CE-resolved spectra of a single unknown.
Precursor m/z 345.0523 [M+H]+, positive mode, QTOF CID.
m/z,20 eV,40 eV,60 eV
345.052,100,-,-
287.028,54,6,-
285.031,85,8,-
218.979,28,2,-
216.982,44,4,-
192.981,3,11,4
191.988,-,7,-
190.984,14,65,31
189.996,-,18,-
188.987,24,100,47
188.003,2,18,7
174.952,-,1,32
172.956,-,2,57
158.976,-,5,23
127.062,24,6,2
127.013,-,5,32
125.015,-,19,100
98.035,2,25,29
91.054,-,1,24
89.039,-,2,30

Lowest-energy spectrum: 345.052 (C13H15Cl2N4O3+) on top. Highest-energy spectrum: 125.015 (C7H6Cl+) on top.
MS2 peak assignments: 285.031 C11H11Cl2N4O+; 216.982 C9H7Cl2O2+; 188.987 C8H7Cl2O+; 188.003 C8H8Cl2N+; 172.956 C7H3Cl2O+; 158.976 C7H5Cl2+; 127.062 C4H7N4O+; 125.015 C7H6Cl+. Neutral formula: C13H14Cl2N4O3. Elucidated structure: COC(=O)C(c1ccc(Cl)c(Cl)c1)N(C)Cc1nc(=O)[nH][nH]1.
